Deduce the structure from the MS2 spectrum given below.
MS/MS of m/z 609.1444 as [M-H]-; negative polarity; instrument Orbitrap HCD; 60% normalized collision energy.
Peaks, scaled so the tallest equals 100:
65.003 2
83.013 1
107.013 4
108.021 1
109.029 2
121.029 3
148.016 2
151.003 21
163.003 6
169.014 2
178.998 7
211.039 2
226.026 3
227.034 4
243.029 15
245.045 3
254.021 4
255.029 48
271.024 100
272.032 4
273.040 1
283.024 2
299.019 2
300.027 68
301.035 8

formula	C27H30O16
class	Phenylpropanoids and polyketides > Flavonoids > Flavonoid glycosides
smiles	CC1OC(OCC2OC(Oc3c(-c4ccc(O)c(O)c4)oc4cc(O)cc(O)c4c3=O)C(O)C(O)C2O)C(O)C(O)C1O
name	RUTIN
